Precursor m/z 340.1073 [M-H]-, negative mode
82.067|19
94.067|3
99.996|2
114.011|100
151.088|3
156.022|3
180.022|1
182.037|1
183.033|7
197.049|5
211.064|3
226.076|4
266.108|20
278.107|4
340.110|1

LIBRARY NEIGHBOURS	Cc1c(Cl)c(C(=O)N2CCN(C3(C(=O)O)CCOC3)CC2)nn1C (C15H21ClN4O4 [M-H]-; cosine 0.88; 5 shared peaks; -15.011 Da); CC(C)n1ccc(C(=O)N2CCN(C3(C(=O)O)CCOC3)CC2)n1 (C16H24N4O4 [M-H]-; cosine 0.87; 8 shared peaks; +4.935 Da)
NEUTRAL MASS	341.1142
FORMULA	C15H20ClN3O4
PRECURSOR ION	C15H19ClN3O4-
FRAGMENTS	278.107 C14H17ClN3O-; 266.108 C13H17ClN3O-; 226.076 C10H13ClN3O-; 197.049 C9H10ClN2O-; 183.033 C8H8ClN2O-; 151.088 C8H11N2O-; 114.011 C5H5ClN-; 82.067 C5H8N-
GROUPS	carboxylic acid; amide; tertiary amine; piperazine; aryl chloride
SMILES	Cn1cc(Cl)cc1C(=O)N1CCN(C2(C(=O)O)CCOC2)CC1
NAME	3-[4-(4-chloro-1-methyl-1H-pyrrole-2-carbonyl)piperazin-1-yl]oxolane-3-carboxylic acid
INSTRUMENT	Bruker timsTOF Pro 2
COLLISION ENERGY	40 eV
CCS	182.0
